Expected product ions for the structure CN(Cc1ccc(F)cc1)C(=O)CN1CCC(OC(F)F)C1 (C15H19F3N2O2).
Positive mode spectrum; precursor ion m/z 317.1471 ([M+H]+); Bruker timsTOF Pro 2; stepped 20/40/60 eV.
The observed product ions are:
82.0661 13 C5H8N+
102.0720 40 C5H9FN+
109.0455 17 C4H7F2O+
150.0732 100 C6H10F2NO+
249.1405 20
317.1479 27 C15H20F3N2O2+
